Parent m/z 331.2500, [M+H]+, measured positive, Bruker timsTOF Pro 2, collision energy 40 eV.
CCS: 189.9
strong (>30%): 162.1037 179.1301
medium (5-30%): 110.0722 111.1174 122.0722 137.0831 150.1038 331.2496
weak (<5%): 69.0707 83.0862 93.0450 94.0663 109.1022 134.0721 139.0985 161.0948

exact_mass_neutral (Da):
330.2420
Any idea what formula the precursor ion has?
C19H31N4O+
Base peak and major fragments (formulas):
179.1301 C9H15N4+; 162.1037 C9H12N3+; 150.1038 C8H12N3+; 122.0722 C6H8N3+; 111.1174 C8H15+
Fragment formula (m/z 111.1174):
C8H15+
What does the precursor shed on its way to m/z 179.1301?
C10H16O
What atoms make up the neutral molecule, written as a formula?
C19H30N4O
Degrees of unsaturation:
7
Present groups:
amide
Give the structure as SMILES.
CC1(C)CCCCC1CC(=O)NCc1nnc(C2CC2)n1C1CC1
Common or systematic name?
N-[(4,5-dicyclopropyl-4H-1,2,4-triazol-3-yl)methyl]-2-(2,2-dimethylcyclohexyl)acetamide
